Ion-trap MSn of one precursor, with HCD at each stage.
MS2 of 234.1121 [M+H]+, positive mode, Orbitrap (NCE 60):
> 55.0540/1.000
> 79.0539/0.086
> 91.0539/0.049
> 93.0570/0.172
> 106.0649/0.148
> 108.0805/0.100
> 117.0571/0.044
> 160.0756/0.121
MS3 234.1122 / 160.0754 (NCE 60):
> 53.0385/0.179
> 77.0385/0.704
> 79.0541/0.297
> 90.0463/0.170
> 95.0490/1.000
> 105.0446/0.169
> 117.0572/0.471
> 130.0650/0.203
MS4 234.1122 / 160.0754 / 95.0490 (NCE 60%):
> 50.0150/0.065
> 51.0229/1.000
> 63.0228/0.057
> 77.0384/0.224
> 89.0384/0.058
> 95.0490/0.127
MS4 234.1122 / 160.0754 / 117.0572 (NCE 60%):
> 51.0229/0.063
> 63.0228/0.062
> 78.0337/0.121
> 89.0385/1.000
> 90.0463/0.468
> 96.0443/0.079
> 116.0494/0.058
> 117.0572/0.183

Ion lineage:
C13H16NO3+, minus C3H6O2 gives C10H10NO+, minus C4H3N gives C6H7O+
C13H16NO3+, minus C3H6O2 gives C10H10NO+, minus C2H3O gives C8H7N+
formula: C13H15NO3
name: 5-(Cyclobutanecarboxamido)-2-methylbenzoic acid
smiles: Cc1ccc(NC(=O)C2CCC2)cc1C(=O)O
